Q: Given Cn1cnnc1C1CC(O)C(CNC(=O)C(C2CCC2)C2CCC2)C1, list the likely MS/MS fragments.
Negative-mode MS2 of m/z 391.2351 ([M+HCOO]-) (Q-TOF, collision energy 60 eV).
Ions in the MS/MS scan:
94.040 214 C4H4N3-
133.065 201 C9H9O-
147.080 99 C10H11O-
165.113 37
166.123 999 C10H16NO-
Ion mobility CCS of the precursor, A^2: 194.4
